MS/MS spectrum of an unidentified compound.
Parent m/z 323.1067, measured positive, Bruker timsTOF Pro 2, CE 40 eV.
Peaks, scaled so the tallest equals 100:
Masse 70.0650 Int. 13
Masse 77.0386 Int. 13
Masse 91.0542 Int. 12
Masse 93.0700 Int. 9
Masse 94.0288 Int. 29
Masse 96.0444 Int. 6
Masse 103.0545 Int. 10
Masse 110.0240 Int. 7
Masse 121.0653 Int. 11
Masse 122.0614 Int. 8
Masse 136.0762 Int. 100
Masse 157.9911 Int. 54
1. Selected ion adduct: [M+H]+
2. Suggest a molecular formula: C15H18N2O4S
3. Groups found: sulfonamide, pyridine, pyrrolidine, furan
4. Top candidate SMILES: c1(OCC)ccc(S(=O)(=O)N2CCCC2c2ccco2)cn1
